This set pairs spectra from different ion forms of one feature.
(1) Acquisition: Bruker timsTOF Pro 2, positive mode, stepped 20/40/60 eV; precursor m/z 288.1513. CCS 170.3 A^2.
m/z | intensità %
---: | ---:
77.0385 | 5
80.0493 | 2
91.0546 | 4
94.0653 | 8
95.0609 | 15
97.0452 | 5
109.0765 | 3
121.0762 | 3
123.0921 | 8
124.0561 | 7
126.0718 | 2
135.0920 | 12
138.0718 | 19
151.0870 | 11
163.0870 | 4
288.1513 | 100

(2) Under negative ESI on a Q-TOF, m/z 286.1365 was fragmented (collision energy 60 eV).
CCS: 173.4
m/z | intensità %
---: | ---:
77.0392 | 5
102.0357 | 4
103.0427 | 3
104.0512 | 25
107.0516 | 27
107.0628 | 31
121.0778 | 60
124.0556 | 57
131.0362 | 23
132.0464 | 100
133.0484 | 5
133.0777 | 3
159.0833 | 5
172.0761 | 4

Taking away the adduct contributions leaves 287.1440 from 288.1513 as [M+H]+; 287.1438 from 286.1365 as [M-H]-.
formula: C16H18FN3O
fragments: from the [M-H]- precursor, 172.0761 C11H10NO-; 132.0464 C8H6NO-; 131.0362 C8H5NO-; 124.0556 C7H7FN-; 77.0392 C6H5-
smiles: Cc1ccc(F)c(NC(=O)C2CCc3cnc(C)n3C2)c1
